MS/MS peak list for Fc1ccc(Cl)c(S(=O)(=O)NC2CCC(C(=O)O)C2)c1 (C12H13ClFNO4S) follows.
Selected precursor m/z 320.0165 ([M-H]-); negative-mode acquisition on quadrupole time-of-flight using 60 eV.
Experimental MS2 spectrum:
Product m/z	77.9657	88.0191	108.0257	144.0025	207.9644
norm. int.	1.000	0.073	0.471	0.366	0.142
ann	NO2S-	-	-	-	C6H4ClFNO2S-
